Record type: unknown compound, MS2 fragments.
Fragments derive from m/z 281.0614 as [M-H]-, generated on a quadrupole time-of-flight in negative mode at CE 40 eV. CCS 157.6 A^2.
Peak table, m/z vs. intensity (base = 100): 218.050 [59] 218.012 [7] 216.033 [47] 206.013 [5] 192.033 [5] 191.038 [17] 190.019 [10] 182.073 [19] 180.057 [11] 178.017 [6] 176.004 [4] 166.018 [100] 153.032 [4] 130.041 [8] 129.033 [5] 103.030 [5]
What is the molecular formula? C12H12ClFN4O. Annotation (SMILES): Cc1c(Cl)cnc(N2CC(F)CC2C(N)=O)c1C#N.
